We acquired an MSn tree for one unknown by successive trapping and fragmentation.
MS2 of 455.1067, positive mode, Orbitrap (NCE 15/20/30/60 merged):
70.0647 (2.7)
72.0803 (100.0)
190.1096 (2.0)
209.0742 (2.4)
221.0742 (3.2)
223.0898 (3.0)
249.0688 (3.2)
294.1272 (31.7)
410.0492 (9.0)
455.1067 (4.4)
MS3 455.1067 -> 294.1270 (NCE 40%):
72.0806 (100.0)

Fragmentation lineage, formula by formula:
C20H25Cl2N4O2S+ -(C6H5Cl2N)-> C14H20N3O2S+
Fragmented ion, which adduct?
[M+H]+
What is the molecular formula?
C20H24Cl2N4O2S
Proposed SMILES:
CN(C)CCn1c2c(c(SCC(=O)Nc3ccc(Cl)c(Cl)c3)nc1=O)CCCC2
